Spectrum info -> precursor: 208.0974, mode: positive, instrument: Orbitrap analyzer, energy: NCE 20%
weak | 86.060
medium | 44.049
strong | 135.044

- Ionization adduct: [M+H]+
- Predicted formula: C11H13NO3
- Note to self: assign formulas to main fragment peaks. 135.044 C8H7O2+, 44.049 C2H6N+
- Which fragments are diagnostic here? 135.044 = methylenedioxybenzyl or methoxybenzoyl
- Class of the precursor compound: Organoheterocyclic compounds > Benzodioxoles
- Proposed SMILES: CC(=O)N(C)Cc1ccc2c(c1)OCO2
